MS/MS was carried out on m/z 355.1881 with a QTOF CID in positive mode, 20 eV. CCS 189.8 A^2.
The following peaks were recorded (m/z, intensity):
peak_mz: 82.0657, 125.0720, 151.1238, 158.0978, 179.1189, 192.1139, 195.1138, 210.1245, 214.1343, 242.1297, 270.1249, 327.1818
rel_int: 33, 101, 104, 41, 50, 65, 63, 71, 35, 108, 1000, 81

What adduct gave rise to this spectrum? [M+H]+. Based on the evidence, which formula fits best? C18H22N6O2. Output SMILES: Cc1ccc(-c2nnn(CC(=O)N3CCCC3C(=O)NC3CC3)n2)cc1.
